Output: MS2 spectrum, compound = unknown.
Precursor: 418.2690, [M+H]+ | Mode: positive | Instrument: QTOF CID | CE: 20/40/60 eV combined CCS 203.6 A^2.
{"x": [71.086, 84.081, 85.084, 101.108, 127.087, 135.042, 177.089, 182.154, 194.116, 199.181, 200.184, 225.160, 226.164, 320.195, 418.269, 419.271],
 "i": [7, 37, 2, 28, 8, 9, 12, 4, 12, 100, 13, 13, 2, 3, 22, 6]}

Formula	C21H34F3N3O2
Groups	amide, urea, piperidine, trifluoromethyl
Smiles	CCC(CC)C(=O)N1CCC(NC(=O)NC23CCC(C(F)(F)F)(CC2)CC3)CC1
